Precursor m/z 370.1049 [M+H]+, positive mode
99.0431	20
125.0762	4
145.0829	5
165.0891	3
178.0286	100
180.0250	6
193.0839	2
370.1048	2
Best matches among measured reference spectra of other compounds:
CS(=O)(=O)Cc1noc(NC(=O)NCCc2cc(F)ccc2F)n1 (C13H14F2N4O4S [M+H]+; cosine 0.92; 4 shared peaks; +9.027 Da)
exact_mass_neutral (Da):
369.0970
Formulas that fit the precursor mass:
C15H16FN3O7 (+1.1 ppm), C13H18F3N3O4S (+1.7 ppm), C9H17F5N5O3P (-3.5 ppm), C13H13F2N7O4 (-5.6 ppm), C11H22ClF2NO8 (-7.0 ppm); 122 CHNOPSFCl formulas within 10 ppm
Best-fit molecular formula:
C13H18F3N3O4S
The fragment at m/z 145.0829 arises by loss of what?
C5H8FN3O4S
Suggested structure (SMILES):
CS(=O)(=O)Cc1noc(NC(=O)CC2CCC(C(F)(F)F)CC2)n1
MS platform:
Bruker timsTOF Pro 2
Which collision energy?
stepped 20/40/60 eV
Collision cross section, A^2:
184.3
